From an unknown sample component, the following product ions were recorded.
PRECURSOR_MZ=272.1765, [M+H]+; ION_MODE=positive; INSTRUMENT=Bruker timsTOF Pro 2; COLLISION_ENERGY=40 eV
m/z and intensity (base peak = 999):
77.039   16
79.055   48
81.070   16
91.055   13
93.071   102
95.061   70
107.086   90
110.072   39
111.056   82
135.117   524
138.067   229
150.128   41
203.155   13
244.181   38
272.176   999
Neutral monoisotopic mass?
271.1685
Precursor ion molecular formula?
C16H22N3O+
Main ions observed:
138.067 C6H8N3O+, 135.117 C10H15+, 107.086 C8H11+, 95.061 C5H7N2+, 93.071 C7H9+
Composition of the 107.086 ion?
C8H11+
What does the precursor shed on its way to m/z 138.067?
C10H14
What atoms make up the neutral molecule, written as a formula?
C16H21N3O
Rings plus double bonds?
8
What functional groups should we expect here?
amide; pyrimidine
In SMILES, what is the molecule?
Cc1nccc(C(=O)NC23CC4CC(CC(C4)C2)C3)n1
